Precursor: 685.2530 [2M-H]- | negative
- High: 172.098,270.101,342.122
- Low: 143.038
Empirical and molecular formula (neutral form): C15H22ClN3O4
What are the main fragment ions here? 342.122 C15H21ClN3O4-; 270.101 C12H17ClN3O2-; 172.098 C8H14NO3-; 143.038 C6H8ClN2-
Predicted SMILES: Cc1nn(CC(=O)N(CCC(=O)O)C2CCOCC2)c(C)c1Cl
MS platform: Bruker timsTOF Pro 2
Collision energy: stepped 20/40/60 eV
CCS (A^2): 262.8
